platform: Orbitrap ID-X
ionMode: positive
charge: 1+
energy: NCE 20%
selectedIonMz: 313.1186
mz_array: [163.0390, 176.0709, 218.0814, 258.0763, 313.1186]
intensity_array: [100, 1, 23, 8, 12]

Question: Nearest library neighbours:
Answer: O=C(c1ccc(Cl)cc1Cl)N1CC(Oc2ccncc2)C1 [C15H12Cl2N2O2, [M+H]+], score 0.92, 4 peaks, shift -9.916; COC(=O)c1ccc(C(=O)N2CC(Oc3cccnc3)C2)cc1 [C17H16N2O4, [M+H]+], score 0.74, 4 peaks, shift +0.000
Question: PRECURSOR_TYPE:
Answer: [M+H]+
Question: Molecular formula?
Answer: C17H16N2O4
Question: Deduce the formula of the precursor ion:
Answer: C17H17N2O4+
Question: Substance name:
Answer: 4-{[1-(2,3-dihydro-1,4-benzodioxine-5-carbonyl)azetidin-3-yl]oxy}pyridine
Question: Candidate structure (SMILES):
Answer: O=C(c1cccc2c1OCCO2)N1CC(Oc2ccncc2)C1
